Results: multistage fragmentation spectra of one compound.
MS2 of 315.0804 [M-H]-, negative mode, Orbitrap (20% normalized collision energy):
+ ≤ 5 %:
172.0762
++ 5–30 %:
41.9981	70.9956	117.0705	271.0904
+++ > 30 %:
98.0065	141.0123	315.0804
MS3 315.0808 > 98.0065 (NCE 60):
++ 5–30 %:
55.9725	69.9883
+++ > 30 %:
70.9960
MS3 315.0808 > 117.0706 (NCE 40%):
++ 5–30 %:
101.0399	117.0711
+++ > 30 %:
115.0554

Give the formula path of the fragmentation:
C16H15N2O3S- -(C12H11NO3)-> C4H4NS-
C16H15N2O3S- -(C7H6N2O3S)-> C9H9-
{"formula": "C16H16N2O3S", "smiles": "Cc1ncsc1C(=O)N1CC(C(=O)O)C(c2ccccc2)C1"}
